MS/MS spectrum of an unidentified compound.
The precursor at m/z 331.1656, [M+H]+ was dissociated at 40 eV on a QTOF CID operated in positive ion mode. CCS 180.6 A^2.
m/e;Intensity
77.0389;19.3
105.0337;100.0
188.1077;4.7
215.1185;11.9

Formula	C18H22N2O4
Smiles	O=C(NCC1(C(=O)O)CC1)C1CCN(C(=O)c2ccccc2)CC1
